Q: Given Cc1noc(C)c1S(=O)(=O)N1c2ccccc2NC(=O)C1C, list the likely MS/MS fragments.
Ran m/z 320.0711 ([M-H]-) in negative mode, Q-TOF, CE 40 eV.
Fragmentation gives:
65.9997 51 C3NO-
79.9575 38 O3S-
96.0459 999 C5H6NO-
118.9808 118 C3H3O3S-
159.0569 151 C9H7N2O-
160.0077 441 C5H6NO3S-
CCS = 161.9
